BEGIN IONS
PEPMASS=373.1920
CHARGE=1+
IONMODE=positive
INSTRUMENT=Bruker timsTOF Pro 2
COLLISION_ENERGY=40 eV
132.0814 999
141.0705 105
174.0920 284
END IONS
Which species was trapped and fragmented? [M+H]+
Enter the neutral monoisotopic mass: 372.1838
Which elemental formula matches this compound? C24H24N2O2
Can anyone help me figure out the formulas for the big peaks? 174.0920 C11H12NO+; 141.0705 C11H9+; 132.0814 C9H10N+
What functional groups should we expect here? amide, benzene ring
Annotated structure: CC(=O)N1CCc2ccccc2C1CC(=O)NCc1ccc2ccccc2c1
